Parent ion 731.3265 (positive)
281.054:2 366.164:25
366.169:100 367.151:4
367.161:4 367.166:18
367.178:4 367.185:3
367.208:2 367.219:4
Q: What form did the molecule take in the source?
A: [2M+H]+
Q: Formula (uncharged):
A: C18H19N7O2
Q: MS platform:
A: Bruker timsTOF Pro 2
Q: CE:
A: 20 eV
Q: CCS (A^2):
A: 248.6
